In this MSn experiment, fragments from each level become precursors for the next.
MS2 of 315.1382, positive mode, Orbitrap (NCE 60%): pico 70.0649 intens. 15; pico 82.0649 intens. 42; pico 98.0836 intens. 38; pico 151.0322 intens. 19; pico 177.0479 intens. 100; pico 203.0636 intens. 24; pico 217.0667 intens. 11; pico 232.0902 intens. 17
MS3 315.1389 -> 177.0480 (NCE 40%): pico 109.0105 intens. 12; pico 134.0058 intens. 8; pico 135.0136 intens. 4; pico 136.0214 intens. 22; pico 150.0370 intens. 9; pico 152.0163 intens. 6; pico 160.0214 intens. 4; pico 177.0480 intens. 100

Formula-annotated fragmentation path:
C15H19N6S+ -(C6H10N4)-> C9H9N2S+
adduct: [M+H]+
formula: C15H18N6S
smiles: Cn1ncnc1CN1CCN(c2nsc3ccccc23)CC1
name: 3-{4-[(1-methyl-1H-1,2,4-triazol-5-yl)methyl]piperazin-1-yl}-1,2-benzothiazole
